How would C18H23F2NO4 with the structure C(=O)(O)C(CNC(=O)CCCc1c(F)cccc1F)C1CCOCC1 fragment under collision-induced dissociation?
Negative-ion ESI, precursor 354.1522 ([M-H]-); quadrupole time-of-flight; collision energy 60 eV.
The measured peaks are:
High:
124.057 / 134.041 / 136.057 / 160.057 [C10H7FN-]
Mid:
116.050 [C8H6N-] / 150.036 / 158.060 [C10H8NO-] / 178.068 [C10H9FNO-]
Low:
125.040 / 130.029
